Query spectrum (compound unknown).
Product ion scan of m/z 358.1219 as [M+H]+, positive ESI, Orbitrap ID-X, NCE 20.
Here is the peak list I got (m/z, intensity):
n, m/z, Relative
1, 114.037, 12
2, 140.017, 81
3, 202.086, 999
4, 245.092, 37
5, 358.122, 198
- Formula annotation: C18H19N3O3S
- SMILES: COc1ccc(-c2nc(CCNC(=O)c3sc(C)nc3C)co2)cc1
